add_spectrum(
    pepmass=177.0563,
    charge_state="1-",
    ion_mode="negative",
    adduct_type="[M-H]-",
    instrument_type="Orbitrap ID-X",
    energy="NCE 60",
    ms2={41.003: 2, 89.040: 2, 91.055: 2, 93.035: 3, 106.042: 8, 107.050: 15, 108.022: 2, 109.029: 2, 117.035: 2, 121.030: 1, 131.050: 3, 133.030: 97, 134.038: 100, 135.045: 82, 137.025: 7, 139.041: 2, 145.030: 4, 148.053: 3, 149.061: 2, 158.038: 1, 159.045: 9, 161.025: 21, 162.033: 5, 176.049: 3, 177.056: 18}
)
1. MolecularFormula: C10H10O3
2. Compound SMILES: Oc1cc(C=CC(C)=O)ccc1O
3. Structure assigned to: Osmundacetone
